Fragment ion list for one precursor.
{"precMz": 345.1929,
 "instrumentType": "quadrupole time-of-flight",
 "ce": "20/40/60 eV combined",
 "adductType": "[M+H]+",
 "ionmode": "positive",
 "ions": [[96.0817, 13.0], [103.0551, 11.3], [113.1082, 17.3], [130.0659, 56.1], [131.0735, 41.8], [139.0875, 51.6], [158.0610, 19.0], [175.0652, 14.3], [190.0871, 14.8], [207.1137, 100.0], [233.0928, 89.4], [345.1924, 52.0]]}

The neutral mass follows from [M+H]+ as 345.1929 - 1.0073 = 344.1856 Da.
Mass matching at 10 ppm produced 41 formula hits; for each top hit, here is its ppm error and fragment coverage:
C11H24N10OS +0.3 ppm, 96%
C18H24N4O3 +2.3 ppm, 100%
C13H25ClN8O +4.8 ppm, 82%
C12H25N8O2P +5.3 ppm, 96%
C11H21FN10O2 +6.8 ppm, 96%
Selected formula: C18H24N4O3 (error +2.3 ppm, RDBE 9).
Taking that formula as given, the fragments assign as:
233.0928 C12H13N2O3+, loss of C6H12N2
207.1137 C11H15N2O2+, loss of C7H10N2O
139.0875 C7H11N2O+, loss of C11H14N2O2
131.0735 C9H9N+, loss of C9H16N3O3
130.0659 C9H8N+, loss of C9H17N3O3
Explained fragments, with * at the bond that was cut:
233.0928 *C(=O)NCc1ccc(C(=O)OC)c(C2CC2)n1
207.1137 *NCc1ccc(C(=O)OC)c(C2CC2)n1
139.0875 *C(=O)NCC12CC(CN1)C2
131.0735 *Cc1ccc(*)c(C2CC2)n1
Hence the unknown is COC(=O)c1ccc(CNC(=O)NCC23CC(CN2)C3)nc1C1CC1, corresponding to C18H24N4O3.
